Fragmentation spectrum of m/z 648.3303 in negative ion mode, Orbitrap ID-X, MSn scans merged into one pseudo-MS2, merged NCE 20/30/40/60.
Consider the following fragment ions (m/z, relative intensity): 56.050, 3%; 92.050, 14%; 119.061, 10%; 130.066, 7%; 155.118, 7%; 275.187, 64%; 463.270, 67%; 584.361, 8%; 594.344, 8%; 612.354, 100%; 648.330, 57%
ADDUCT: [M+Cl]-
CANDIDATE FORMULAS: C31H62Cl2NO2PS (-1.1 ppm), C33H51ClF3N3O2 (-2.1 ppm), C36H47N5O4 (-3.1 ppm), C31H50F3N5O2S (-4.6 ppm); 123 CHNOPSFCl formulas within 5 ppm
FORMULA: C36H47N5O4
FRAGMENTS: 612.354 C36H46N5O4-; 594.344 C36H44N5O3-; 584.361 C35H46N5O3-; 463.270 C27H35N4O3-; 275.187 C15H23N4O-; 130.066 C9H8N-; 119.061 C7H7N2-; 92.050 C6H6N-
NEUTRAL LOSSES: ClH (hydrogen chloride) to 612.354
NAME: indinavir
SMILES: c1(CN2CCN(CC(O)CC(Cc3ccccc3)C(=O)NC3c4ccccc4CC3O)C(C(=O)NC(C)(C)C)C2)cccnc1
